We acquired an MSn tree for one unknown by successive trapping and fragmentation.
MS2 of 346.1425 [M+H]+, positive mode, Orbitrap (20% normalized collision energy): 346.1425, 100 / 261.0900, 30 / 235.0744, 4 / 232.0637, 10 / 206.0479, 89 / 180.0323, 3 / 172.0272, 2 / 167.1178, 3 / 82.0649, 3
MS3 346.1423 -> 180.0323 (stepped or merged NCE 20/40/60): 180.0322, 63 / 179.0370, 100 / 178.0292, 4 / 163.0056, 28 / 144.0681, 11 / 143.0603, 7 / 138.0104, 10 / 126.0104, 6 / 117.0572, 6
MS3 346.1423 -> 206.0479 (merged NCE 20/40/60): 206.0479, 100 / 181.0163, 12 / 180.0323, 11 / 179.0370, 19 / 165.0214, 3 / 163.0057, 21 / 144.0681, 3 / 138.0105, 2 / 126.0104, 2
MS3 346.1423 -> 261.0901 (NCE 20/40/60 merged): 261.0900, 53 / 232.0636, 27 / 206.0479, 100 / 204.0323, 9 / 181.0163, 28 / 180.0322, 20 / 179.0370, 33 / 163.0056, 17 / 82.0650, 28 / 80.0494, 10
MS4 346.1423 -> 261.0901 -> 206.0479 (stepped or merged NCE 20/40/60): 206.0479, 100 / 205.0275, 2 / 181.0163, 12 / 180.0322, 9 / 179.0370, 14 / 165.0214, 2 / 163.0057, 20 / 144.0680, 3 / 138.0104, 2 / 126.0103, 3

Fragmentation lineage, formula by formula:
C17H21ClN5O+ -(C9H14N2O)-> C8H7ClN3+
C17H21ClN5O+ -(C7H12N2O)-> C10H9ClN3+
C17H21ClN5O+ -(C4H7NO)-> C13H14ClN4+ -(C3H5N)-> C10H9ClN3+
1. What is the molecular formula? C17H20ClN5O
2. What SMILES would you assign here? O=C(CN1CCN(c2ccc3cc(Cl)cnc3n2)CC1)NC1CC1
